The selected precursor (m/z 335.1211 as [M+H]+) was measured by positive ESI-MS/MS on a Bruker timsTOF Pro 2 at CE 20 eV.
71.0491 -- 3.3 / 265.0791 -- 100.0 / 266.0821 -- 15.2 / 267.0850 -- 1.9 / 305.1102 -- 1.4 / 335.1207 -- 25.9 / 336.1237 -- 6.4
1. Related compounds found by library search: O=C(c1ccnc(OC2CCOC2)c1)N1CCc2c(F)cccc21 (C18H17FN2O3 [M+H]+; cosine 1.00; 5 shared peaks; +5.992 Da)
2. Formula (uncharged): C17H16F2N2O3
3. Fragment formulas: 265.0791 C13H11F2N2O2+; 71.0491 C4H7O+
4. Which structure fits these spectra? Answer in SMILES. CN(C(=O)c1ccnc(OC2CCOC2)c1)c1ccc(F)c(F)c1
